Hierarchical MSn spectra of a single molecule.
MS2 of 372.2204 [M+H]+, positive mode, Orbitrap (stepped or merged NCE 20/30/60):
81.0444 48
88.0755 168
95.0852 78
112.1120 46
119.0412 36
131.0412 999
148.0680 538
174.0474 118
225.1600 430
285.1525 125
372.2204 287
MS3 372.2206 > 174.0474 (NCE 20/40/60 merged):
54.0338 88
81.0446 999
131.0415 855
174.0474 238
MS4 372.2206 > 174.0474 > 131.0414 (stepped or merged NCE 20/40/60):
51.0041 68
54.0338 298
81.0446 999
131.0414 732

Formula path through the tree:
C17H28F2N5O2+ -(C11H22N2O)-> C6H6F2N3O+ -(CHNO)-> C5H5F2N2+
formula: C17H27F2N5O2
name: 3-{[1-(difluoromethyl)-1H-imidazol-2-yl]methyl}-1-{[1-(morpholin-4-yl)cyclohexyl]methyl}urea
smiles: O=C(NCc1nccn1C(F)F)NCC1(N2CCOCC2)CCCCC1
